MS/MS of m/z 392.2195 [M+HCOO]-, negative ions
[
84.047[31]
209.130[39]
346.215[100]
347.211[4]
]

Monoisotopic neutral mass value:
347.2209
Based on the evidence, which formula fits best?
C19H29N3O3
Fragmentation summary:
346.215 C19H28N3O3-, 209.130 C11H17N2O2-, 84.047 C4H6NO-
Unsaturation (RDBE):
7
Which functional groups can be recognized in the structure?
amide
Can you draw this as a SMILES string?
C(=O)(NC1CCC(C(=O)NC(C)(C)c2c(C)noc2C)CC1)C1CC1
Which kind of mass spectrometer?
Bruker timsTOF Pro 2
Collision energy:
20/40/60 eV combined
Collision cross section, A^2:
198.3
